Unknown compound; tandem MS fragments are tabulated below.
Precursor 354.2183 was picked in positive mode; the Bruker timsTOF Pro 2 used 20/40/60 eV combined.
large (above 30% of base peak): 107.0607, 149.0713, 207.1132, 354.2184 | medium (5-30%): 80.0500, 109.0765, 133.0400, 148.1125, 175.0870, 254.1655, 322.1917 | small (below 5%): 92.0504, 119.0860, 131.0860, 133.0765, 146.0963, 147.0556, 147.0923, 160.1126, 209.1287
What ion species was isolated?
[M+H]+
What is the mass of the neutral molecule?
353.2103
Parent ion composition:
C21H28N3O2+
Which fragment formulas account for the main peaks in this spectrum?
322.1917 C20H24N3O+; 254.1655 C16H20N3+; 207.1132 C11H15N2O2+; 175.0870 C10H11N2O+; 149.0713 C8H9N2O+; 148.1125 C10H14N+; 107.0607 C6H7N2+; 80.0500 C5H6N+
What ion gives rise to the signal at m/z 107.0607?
C6H7N2+
From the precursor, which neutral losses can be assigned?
CH4O (methanol) to 322.1917
Proposed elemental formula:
C21H27N3O2
Number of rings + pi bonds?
10
Which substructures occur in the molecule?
amide, methoxy, tertiary amine, benzene ring, pyridine
Which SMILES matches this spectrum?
COC(C)CC(=O)Nc1ncccc1CN1CCc2ccccc2CC1
